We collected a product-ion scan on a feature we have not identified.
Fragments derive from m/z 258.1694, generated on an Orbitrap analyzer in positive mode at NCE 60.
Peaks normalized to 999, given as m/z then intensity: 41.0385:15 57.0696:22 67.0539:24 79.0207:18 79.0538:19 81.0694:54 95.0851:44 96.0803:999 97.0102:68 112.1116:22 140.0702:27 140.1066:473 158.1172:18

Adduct [M+H]+ -> M = 258.1694 - 1.0073 = 257.1621 Da
For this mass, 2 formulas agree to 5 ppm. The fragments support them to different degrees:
C13H23NO4 -2.3 ppm, 95%
C14H24FNS +3.0 ppm, 70%
Result: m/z 140.1066 explained (C8H14NO+, C13H23NO4); not explained (C14H24FNS).
Selected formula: C13H23NO4 (error -2.3 ppm, RDBE 3).
Product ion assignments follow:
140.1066 C8H14NO+, loss of C5H10O3
96.0803 C6H10N+, loss of C7H14O4
95.0851 C7H11+, loss of C6H13NO4
81.0694 C6H9+, loss of C7H15NO4
Structural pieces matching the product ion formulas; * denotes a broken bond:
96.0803 *CC1CCCN(*)C1
So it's CC(C)(C)OC(=O)N1CCCC(CCC(=O)O)C1, which fits C13H23NO4.
